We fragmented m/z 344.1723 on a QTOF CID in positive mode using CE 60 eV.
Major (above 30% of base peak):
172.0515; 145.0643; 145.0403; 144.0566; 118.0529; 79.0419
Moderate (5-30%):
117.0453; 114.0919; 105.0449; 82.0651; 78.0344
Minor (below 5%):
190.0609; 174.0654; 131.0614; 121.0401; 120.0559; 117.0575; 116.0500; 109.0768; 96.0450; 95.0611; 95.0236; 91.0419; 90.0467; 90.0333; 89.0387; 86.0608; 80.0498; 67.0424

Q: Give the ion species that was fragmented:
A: [M+H]+
Q: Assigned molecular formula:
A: C17H21N5O3
Q: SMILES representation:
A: CNC(=O)C1(COC)CCCN1C(=O)c1cnn(-c2ccncc2)c1
